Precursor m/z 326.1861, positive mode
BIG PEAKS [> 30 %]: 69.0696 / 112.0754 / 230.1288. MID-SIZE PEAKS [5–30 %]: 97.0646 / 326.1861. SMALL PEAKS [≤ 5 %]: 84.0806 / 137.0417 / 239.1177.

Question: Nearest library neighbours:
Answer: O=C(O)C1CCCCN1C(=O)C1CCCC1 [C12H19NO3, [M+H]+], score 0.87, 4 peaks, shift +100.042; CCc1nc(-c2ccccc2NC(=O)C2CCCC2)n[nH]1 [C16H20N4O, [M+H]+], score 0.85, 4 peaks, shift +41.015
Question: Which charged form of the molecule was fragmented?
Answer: [M+H]+
Question: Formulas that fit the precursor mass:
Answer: C9H21F2N9O2 (+0.6 ppm), C19H23N3O2 (-0.6 ppm), C14H26F3N3S (-3.5 ppm); 13 CHNOPSFCl formulas within 5 ppm
Question: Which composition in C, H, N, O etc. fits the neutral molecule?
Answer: C19H23N3O2
Question: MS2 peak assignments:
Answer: 230.1288 C13H16N3O+; 112.0754 C6H10NO+; 97.0646 C6H9O+; 84.0806 C5H10N+; 69.0696 C5H9+
Question: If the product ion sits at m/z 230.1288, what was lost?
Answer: C6H8O
Question: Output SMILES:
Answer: O=C(C1CCCC1)N1CCC(c2noc(-c3ccccc3)n2)CC1
Question: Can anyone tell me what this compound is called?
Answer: 1-CYCLOPENTANECARBONYL-4-(5-PHENYL-1,2,4-OXADIAZOL-3-YL)PIPERIDINE
Question: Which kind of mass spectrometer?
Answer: Orbitrap ID-X
Question: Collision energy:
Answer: NCE 30
